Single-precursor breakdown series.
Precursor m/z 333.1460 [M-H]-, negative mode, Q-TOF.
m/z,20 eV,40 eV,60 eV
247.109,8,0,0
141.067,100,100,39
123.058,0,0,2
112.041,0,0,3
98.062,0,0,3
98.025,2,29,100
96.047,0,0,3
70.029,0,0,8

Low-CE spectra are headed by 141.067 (C6H9N2O2-); high-CE spectra are headed by 98.025 (C4H4NO2-).
1. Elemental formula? C17H22N2O5
2. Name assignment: 4-(4-{[(1-methyl-5-oxopyrrolidin-3-yl)formamido]methyl}phenoxy)butanoic acid
3. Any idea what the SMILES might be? CN1CC(C(=O)NCc2ccc(OCCCC(=O)O)cc2)CC1=O
